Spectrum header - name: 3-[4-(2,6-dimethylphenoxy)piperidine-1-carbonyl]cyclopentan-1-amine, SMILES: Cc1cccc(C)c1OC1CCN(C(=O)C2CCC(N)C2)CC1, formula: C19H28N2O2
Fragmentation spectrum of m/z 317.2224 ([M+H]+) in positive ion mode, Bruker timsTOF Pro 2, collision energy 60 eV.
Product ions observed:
s, over 30%:
67.0544 [C5H7+] / 84.0809 [C5H10N+] / 112.0762 [C6H10NO+]
m, 5 to 30%:
65.0387 [C5H5+] / 69.0702 [C5H9+] / 77.0389 [C6H5+] / 79.0541 [C6H7+] / 82.0652 [C5H8N+] / 94.0648 [C6H8N+] / 95.0492 [C6H7O+] / 105.0699 [C8H9+] / 124.0767 [C7H10NO+] / 138.0919 [C8H12NO+] / 178.1238 [C11H16NO+]
w, up to 5%:
72.0441 [C3H6NO+] / 96.0442 [C5H6NO+] / 103.0543 [C8H7+] / 110.0606 [C6H8NO+] / 136.0766 [C8H10NO+] / 164.1074 [C10H14NO+]
Ion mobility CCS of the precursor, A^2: 185.8
